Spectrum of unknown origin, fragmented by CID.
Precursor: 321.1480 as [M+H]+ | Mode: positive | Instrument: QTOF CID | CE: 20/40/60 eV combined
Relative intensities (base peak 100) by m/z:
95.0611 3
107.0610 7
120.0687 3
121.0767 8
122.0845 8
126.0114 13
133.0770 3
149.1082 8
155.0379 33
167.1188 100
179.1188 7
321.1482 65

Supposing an [M+H]+ ion, M works out to 321.1480 - 1.0073 = 320.1407 Da.
Elemental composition C16H21ClN4O (+1.0 ppm, RDBE 8), picked from 46 formulas within 10 ppm.
Consistent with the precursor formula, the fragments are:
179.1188 C10H15N2O+, loss of C6H7ClN2
167.1188 C9H15N2O+, loss of C7H7ClN2
155.0379 C7H8ClN2+, loss of C9H14N2O
149.1082 C9H13N2+, loss of C7H9ClN2O
126.0114 C6H5ClN+, loss of C10H17N3O
122.0845 C7H10N2+, loss of C9H12ClN2O
121.0767 C7H9N2+, loss of C9H13ClN2O
107.0610 C6H7N2+, loss of C10H15ClN2O
95.0611 C5H7N2+, loss of C11H15ClN2O
Fragment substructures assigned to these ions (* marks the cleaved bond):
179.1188 *CC1CCCOC1c1nccn1C
167.1188 *C1CCCOC1c1nccn1C
155.0379 *CNc1ncc(Cl)cc1C
126.0114 *c1ncc(Cl)cc1C
Matched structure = 5-chloro-3-methyl-N-{[(2R,3S)-2-(1-methyl-1H-imidazol-2-yl)oxan-3-yl]methyl}pyridin-2-amine, C16H21ClN4O, Cc1cc(Cl)cnc1NCC1CCCOC1c1nccn1C
